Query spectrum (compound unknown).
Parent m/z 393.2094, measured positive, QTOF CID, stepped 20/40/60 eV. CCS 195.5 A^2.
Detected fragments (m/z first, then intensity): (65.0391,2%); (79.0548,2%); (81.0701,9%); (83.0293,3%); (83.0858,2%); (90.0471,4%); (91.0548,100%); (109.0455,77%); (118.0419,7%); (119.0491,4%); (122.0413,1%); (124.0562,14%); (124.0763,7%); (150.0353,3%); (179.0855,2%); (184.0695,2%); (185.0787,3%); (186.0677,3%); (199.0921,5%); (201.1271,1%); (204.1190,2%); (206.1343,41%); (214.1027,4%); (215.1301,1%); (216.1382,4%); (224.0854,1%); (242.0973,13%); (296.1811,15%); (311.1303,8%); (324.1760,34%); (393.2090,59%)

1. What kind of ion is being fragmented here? [M+H]+
2. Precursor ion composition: C23H26FN4O+
3. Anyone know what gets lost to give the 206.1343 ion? C10H9N3O
4. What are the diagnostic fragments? 109.0455 = fluorobenzyl, 91.0548 = benzyl/tropylium
5. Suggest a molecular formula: C23H25FN4O
6. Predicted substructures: amide, benzene ring, aryl fluoride
7. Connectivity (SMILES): c1cc(F)ccc1CN(C(=O)c1ccc(Cn2cncn2)cc1)C1CCCCC1
8. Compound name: N-cyclohexyl-N-[(4-fluorophenyl)methyl]-4-[(1H-1,2,4-triazol-1-yl)methyl]benzamide
